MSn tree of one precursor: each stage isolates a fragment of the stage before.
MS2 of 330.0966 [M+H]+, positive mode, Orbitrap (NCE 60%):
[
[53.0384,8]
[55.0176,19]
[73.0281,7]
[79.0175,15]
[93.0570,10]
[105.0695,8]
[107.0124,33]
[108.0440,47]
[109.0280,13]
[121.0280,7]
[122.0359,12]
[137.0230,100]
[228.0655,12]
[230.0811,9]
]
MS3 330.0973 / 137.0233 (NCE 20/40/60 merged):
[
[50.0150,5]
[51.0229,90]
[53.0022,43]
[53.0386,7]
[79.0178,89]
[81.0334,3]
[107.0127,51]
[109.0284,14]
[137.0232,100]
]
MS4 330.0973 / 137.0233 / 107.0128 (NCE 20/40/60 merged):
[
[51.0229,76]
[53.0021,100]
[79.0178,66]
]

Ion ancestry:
C17H16NO6+, minus C10H11NO3 gives C7H5O3+, minus CH2O gives C6H3O2+
{"formula": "C17H15NO6", "smiles": "O=C(O)CCC(=O)Nc1ccc(Oc2ccc3c(c2)OCO3)cc1"}
